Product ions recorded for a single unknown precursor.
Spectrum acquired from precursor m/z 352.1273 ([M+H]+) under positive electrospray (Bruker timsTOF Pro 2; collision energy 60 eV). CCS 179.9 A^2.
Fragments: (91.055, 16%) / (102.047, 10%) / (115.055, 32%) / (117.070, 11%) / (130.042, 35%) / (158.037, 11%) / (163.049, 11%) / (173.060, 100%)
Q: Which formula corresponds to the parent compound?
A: C17H16F3N3O2
Q: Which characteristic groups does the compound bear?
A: amide; benzene ring; furan; imidazole; trifluoromethyl
Q: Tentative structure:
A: CCc1ccc2occ(C(=O)NCc3nccn3CC(F)(F)F)c2c1
